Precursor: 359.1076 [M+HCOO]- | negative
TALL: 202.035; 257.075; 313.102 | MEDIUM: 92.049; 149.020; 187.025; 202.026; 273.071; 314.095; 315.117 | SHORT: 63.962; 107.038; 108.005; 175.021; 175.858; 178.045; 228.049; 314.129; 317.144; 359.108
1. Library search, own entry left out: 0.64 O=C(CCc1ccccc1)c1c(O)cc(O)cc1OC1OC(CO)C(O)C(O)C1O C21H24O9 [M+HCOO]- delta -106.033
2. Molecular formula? C12H13F3N6O
3. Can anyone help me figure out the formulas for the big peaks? 315.117 C12H14F3N6O-, 313.102 C12H12F3N6O-, 202.035 C6H3F3N5-, 92.049 C6H6N-
4. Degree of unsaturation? 8
5. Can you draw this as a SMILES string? CC1CC(=O)NCCN1c1ccc2nnc(C(F)(F)F)n2n1
6. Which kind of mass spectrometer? Bruker timsTOF Pro 2
7. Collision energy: 20/40/60 eV combined
8. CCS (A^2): 176.3
